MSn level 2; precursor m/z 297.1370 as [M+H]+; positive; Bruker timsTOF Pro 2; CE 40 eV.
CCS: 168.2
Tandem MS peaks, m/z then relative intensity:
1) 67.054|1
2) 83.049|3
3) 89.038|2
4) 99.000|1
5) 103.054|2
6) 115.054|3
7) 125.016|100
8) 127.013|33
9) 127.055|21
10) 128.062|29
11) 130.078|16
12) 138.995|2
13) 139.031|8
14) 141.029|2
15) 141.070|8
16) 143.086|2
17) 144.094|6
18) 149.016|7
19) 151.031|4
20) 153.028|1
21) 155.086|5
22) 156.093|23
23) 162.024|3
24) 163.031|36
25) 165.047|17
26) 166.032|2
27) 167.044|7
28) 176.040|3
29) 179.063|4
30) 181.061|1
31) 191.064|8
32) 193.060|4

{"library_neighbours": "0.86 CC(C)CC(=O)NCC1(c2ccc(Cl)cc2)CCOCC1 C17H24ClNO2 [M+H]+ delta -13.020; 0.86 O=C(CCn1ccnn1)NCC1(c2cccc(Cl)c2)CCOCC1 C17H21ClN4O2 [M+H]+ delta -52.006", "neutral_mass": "296.1292", "formula": "C15H21ClN2O2", "groups": "urea, benzene ring, aryl chloride", "smiles": "CCNC(=O)NCC1(c2cccc(Cl)c2)CCOCC1"}
